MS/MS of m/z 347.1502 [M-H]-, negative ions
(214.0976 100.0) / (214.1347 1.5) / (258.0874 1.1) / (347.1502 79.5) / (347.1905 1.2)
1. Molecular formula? C20H20N4O2
2. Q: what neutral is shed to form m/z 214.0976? C8H7NO
3. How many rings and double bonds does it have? 13
4. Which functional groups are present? amide; benzene ring; pyrazole
5. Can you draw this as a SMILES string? c1ccc(NC(=O)c2cc(C(=O)Nc3ccccc3C)nn2C)c(C)c1
6. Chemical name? 1-methyl-N~3~,N~5~-bis(2-methylphenyl)-1H-pyrazole-3,5-dicarboxamide
7. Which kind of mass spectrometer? Orbitrap ID-X
8. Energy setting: NCE 20
